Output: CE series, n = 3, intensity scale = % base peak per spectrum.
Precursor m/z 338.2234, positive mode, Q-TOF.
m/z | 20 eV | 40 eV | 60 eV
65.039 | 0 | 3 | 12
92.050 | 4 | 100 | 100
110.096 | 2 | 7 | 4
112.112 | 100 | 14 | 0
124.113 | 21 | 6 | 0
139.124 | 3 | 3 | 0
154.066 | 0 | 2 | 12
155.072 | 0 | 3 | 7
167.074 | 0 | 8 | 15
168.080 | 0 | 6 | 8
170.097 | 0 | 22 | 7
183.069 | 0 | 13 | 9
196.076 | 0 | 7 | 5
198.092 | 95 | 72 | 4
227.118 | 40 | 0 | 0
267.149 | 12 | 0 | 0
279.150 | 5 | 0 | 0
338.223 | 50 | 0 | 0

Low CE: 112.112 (C7H14N+) most intense. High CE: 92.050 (C6H6N+) most intense.
1. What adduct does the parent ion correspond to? [M+H]+
2. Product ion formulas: 267.149 C17H19N2O+; 227.118 C14H15N2O+; 198.092 C13H12NO+; 183.069 C12H9NO+; 170.097 C12H12N+; 167.074 C12H9N+; 154.066 C11H8N+; 124.113 C8H14N+
3. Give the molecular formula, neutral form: C21H27N3O
4. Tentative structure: c1cncc(COc2ccccc2CNCC2CCN(C3CC3)C2)c1
